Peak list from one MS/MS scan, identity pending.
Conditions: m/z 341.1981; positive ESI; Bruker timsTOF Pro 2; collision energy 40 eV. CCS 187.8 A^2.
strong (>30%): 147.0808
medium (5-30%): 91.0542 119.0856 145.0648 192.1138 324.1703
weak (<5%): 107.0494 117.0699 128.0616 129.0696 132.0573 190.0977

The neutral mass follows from [M+H]+ as 341.1981 - 1.0073 = 340.1908 Da.
Neutral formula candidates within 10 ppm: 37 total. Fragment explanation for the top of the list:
C12H24N10S +0.6 ppm, 100%
C19H24N4O2 +2.6 ppm, 100%
C14H25ClN8 +5.2 ppm, 100%
C17H23F3N4 +9.8 ppm, 100%
C12H24N10S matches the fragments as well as C19H24N4O2; still, the formula is C19H24N4O2 (+2.6 ppm, RDBE 10).
With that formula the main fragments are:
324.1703 C19H22N3O2+, loss of ammonia (H3N)
192.1138 C10H14N3O+, loss of C9H11NO
147.0808 C10H11O+, loss of C9H14N4O
145.0648 C10H9O+, loss of C9H16N4O
119.0856 C9H11+, loss of C10H14N4O2
117.0699 C9H9+, loss of C10H16N4O2
91.0542 C7H7+, loss of C12H18N4O2; benzyl/tropylium
The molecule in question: 3-{1-[2-(2,3-dihydro-1-benzofuran-5-yl)ethyl]piperidin-3-yl}-1H-pyrazole-5-carboxamide (C19H24N4O2), SMILES NC(=O)c1cc(C2CCCN(CCc3ccc4c(c3)CCO4)C2)n[nH]1.
